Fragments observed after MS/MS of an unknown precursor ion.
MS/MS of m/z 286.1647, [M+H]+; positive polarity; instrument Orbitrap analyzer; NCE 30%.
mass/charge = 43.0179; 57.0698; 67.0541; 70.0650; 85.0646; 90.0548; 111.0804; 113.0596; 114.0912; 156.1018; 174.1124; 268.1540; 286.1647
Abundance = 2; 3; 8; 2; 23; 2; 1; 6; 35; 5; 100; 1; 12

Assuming [M+H]+, subtracting the adduct gives 286.1647 - 1.0073 = 285.1574 Da for the neutral.
We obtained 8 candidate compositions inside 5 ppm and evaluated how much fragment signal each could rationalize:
C12H25F2NO2S +0.1 ppm, 36%
C14H23NO5 -0.7 ppm, 100%
C8H24N5O4P +2.9 ppm, 89%
C15H24FNOS +4.1 ppm, 40%
Formula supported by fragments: C14H23NO5, -0.7 ppm, RDBE 4.
How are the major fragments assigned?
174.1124 C8H16NO3+, loss of C6H8O2
156.1018 C8H14NO2+, loss of C6H10O3
114.0912 C6H12NO+, loss of C8H12O4
113.0596 C6H9O2+, loss of C8H15NO3
85.0646 C5H9O+, loss of C9H15NO4
67.0541 C5H7+, loss of C9H17NO5
57.0698 C4H9+, loss of C10H15NO5; butyl cation
Explained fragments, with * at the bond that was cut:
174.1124 *N(CCC(=O)O)CC1CCCO1
114.0912 *CN(*)CC1CCCO1
113.0596 *C(=O)C1CCCOC1
Taken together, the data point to O=C(O)CCN(CC1CCCO1)C(=O)C1CCCOC1 (C14H23NO5).
